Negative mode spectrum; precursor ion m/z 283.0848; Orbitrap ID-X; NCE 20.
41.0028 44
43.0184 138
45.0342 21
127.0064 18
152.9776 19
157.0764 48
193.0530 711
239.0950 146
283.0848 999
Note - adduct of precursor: [M-H]-. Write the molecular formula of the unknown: C13H17ClN2O3. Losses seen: CO2 (carbon dioxide) to 239.0950. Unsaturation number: 6. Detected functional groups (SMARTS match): carboxylic acid; pyridine; piperidine; aryl chloride. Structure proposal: CCOC1CCCN(c2ncc(C(=O)O)cc2Cl)C1.
